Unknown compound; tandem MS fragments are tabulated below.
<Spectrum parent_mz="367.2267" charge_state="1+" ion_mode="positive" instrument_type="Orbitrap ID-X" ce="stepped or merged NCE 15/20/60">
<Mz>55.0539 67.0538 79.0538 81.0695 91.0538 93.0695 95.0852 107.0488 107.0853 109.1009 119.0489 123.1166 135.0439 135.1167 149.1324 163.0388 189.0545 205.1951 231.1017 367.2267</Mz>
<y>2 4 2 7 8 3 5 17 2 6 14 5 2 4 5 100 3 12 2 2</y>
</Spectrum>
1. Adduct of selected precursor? [M+H]+
2. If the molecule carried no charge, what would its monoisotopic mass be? 366.2195
3. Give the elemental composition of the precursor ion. C24H31O3+
4. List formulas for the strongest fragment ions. 205.1951 C15H25+, 163.0388 C9H7O3+, 119.0489 C8H7O+
5. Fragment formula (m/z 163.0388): C9H7O3+
6. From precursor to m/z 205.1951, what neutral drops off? C9H6O3
7. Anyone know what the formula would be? C24H30O3
8. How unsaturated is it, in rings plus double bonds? 10
9. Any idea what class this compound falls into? Lipids and lipid-like molecules > Prenol lipids
10. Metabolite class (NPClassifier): Shikimates and Phenylpropanoids > Coumarins > Simple coumarins
11. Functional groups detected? benzene ring, prenyl
12. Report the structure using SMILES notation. CC(C)=CCCC(C)=CCCC(C)=CCOc1ccc2ccc(=O)oc2c1
13. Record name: Umbelliprenin
14. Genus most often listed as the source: Ferula
